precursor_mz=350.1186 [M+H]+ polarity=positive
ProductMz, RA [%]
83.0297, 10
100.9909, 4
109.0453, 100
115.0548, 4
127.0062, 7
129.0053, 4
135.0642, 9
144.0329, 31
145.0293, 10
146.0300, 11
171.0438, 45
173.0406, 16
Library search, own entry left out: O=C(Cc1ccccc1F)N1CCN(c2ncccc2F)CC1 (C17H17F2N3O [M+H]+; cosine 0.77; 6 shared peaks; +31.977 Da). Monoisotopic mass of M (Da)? 349.1106. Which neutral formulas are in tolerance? C13H17F6NO3 (+0.2 ppm), C16H17ClFN5O (+2.2 ppm), C9H19F3N5O4P (-3.9 ppm), C11H23ClF2N3O3P (-5.8 ppm), C21H19NO2S (-6.7 ppm); 86 CHNOPSFCl formulas within 10 ppm. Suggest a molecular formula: C16H17ClFN5O. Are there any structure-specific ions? 109.0453 = fluorobenzyl. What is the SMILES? Nc1ncnc(N2CCN(C(=O)Cc3ccccc3F)CC2)c1Cl. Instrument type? Bruker timsTOF Pro 2. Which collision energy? 60 eV. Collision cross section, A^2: 164.6.
